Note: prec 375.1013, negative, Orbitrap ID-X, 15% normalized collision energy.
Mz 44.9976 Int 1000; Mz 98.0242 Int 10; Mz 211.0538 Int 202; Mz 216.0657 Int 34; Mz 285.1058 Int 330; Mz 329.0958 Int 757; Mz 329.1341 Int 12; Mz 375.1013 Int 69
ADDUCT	[M+HCOO]-
CANDIDATE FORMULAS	C15H20F2N2S2 (-1.5 ppm), C17H18N2O3S (-2.2 ppm), C7H14ClF3N10 (-3.8 ppm); 37 CHNOPSFCl formulas within 5 ppm
FORMULA	C17H18N2O3S
FRAGMENTS	329.0958 C17H17N2O3S-, 285.1058 C16H17N2OS-, 216.0657 C12H10NO3-, 211.0538 C9H11N2O2S-
SMILES	CC(O)(CNC(=O)NCc1cccs1)c1cc2ccccc2o1
